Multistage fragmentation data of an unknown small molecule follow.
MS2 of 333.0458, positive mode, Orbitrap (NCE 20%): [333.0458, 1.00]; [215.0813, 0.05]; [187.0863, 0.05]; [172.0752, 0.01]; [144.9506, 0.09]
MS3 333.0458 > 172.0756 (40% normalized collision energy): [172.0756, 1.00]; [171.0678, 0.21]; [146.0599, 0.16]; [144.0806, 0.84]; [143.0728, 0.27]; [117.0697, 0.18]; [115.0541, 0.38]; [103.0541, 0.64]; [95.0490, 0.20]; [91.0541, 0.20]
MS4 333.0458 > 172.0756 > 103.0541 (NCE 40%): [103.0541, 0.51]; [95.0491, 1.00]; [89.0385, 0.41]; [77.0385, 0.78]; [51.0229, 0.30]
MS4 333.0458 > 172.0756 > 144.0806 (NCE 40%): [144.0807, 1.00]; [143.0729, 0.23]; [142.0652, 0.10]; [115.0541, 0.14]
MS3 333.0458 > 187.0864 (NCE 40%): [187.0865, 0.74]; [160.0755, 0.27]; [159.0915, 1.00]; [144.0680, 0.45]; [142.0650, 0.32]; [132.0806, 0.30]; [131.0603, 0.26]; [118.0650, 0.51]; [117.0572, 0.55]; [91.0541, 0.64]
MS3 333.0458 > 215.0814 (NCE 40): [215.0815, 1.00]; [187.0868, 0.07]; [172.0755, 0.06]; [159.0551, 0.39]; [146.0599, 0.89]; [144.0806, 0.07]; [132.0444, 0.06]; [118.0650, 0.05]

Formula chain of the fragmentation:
C16H14ClN2O2S+ -(C5H4ClNOS)-> C11H10NO+ -(CO)-> C10H10N+
C16H14ClN2O2S+ -(C5H3ClOS)-> C11H11N2O+
C16H14ClN2O2S+ -(C4H3ClS)-> C12H11N2O2+
Question: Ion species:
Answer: [M+H]+
Question: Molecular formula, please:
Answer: C16H13ClN2O2S
Question: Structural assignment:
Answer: Cc1coc(-c2cc(NC(=O)c3ccc(Cl)s3)ccc2C)n1
